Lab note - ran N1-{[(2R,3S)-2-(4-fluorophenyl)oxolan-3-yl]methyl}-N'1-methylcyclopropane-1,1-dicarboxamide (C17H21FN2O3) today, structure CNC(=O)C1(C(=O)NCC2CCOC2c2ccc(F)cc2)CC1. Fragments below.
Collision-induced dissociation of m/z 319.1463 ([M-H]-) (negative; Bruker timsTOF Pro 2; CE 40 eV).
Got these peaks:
84.0462 100
95.0313 7
98.0616 21
135.0614 2
136.0758 3
141.0670 8
232.1171 2
